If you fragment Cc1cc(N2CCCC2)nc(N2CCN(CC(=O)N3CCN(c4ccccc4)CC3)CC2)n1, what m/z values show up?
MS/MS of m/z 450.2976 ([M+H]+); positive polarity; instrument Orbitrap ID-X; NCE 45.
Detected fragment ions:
179.129 ... 9 [C9H15N4+]
205.145 ... 100 [C11H17N4+]
231.161 ... 11 [C13H19N4+]
260.187 ... 21 [C14H22N5+]
450.297 ... 2 [C25H36N7O+]
